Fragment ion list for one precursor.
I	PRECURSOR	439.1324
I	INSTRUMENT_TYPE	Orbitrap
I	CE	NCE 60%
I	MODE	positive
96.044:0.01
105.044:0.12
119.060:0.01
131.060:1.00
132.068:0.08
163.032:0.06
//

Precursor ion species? [M+H]+
Neutral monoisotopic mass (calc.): 438.1263
Identify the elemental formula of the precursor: C24H19N6OS+
Q: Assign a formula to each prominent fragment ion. 163.032 C8H7N2S+; 132.068 C8H8N2+; 131.060 C8H7N2+
Give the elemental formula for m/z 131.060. C8H7N2+
Identify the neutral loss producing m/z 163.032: C16H12N4O
MolecularFormula: C24H18N6OS
Rings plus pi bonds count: 19
Groups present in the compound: methoxy; thioether; benzene ring; pyridine; imidazole; pyrimidine
Identify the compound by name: 3-[({IMIDAZO[1,2-A]PYRIDIN-2-YL}METHYL)SULFANYL]-5-(4-METHOXYPHENYL)-[1,2,4]TRIAZOLO[4,3-C]QUINAZOLINE
Give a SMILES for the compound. COc1ccc(-c2nc3ccccc3c3nnc(SCc4cn5ccccc5n4)n23)cc1
